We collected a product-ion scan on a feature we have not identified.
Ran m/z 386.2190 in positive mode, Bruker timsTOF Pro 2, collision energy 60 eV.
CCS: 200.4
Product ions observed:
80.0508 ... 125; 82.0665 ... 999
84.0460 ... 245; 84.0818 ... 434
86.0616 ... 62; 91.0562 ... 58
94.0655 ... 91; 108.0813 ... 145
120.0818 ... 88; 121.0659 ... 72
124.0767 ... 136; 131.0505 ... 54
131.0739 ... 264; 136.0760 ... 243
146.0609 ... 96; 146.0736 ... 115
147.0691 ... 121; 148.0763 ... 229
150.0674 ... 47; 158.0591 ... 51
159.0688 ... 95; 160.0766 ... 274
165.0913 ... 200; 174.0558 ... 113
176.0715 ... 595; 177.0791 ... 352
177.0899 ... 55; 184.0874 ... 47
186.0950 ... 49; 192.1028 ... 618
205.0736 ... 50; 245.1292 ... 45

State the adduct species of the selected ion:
[M+H]+
Neutral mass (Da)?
385.2114
Q: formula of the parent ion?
C20H28N5O3+
Key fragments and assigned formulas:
192.1028 C11H14NO2+; 176.0715 C10H10NO2+; 82.0665 C5H8N+
Give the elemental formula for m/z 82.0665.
C5H8N+
Precursor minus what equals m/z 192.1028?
C9H14N4O
Diagnostic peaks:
84.0818 = tetrahydropyridinium (piperidine type)
Give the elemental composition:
C20H27N5O3
double_bond_equivalents:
10
Please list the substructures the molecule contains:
amide, methoxy, secondary amine, benzene ring, piperidine
Proposed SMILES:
C1CC(n2nnc(C(=O)N3CCc4cc(OC)c(OC)cc4C3)c2C)CCN1
